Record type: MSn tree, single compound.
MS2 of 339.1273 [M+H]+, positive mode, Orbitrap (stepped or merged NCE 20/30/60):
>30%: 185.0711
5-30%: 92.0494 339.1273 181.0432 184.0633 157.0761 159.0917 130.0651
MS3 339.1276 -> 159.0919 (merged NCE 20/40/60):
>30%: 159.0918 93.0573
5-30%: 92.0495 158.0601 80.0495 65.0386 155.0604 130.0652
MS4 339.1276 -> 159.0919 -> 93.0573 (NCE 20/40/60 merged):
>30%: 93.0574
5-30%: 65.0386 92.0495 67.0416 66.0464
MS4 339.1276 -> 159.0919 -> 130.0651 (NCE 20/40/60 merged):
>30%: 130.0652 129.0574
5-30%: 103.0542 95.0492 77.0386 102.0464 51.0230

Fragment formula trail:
C18H19N4OS+ -(C8H8N2OS)-> C10H11N2+ -(C4H4N)-> C6H7N+
C18H19N4OS+ -(C8H8N2OS)-> C10H11N2+ -(CH3N)-> C9H8N+
Formula	C18H18N4OS
Smiles	c12nc(NC(=O)c3cccn3Cc3ccncc3)sc1CCCC2
Name	1-[(pyridin-4-yl)methyl]-N-(4,5,6,7-tetrahydro-1,3-benzothiazol-2-yl)-1H-pyrrole-2-carboxamide
